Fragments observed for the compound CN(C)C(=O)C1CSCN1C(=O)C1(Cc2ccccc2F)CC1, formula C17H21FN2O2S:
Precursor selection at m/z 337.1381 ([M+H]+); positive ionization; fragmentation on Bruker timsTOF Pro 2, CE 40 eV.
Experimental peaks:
109.044 (441), 109.047 (154), 109.055 (67), 127.056 (95), 129.072 (54), 130.077 (175), 147.065 (88), 149.075 (999), 149.077 (785), 161.079 (87), 177.067 (65), 177.073 (346), 178.071 (93)
Ion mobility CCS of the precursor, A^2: 167.4
